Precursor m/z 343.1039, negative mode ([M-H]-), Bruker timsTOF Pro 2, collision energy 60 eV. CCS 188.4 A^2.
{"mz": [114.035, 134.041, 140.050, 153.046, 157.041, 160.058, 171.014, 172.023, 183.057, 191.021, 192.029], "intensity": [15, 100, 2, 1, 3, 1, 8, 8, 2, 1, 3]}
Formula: C17H17FN4OS. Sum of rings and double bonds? 11. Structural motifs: amide; benzene ring; pyrazole; thiazole; aryl fluoride. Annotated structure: Cn1nccc1CCNC(=O)c1cnc(Cc2ccccc2F)s1.
